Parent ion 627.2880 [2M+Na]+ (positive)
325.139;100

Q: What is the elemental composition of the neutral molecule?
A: C14H18N6O2
Q: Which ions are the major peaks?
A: 325.139 C14H18N6NaO2+
Q: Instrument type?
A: Bruker timsTOF Pro 2
Q: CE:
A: 20 eV
Q: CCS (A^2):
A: 238.3
